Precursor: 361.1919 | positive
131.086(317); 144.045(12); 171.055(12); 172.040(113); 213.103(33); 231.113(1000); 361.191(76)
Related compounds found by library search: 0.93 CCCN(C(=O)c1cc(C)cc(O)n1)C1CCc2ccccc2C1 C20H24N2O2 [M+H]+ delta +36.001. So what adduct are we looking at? [M+H]+. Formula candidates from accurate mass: C11H27F2N6O3P (-1.1 ppm), C23H24N2O2 (+2.3 ppm), C15H29ClN6S (-4.6 ppm); 57 CHNOPSFCl formulas within 10 ppm. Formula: C23H24N2O2. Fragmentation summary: 231.113 C13H15N2O2+; 172.040 C10H6NO2+; 131.086 C10H11+. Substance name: 1-oxo-N-propyl-N-(1,2,3,4-tetrahydronaphthalen-2-yl)-1,2-dihydroisoquinoline-3-carboxamide. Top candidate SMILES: c1cccc2c1CC(N(CCC)C(=O)c1cc3ccccc3c(=O)[nH]1)CC2. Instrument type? Bruker timsTOF Pro 2. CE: 20 eV. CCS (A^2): 186.0.
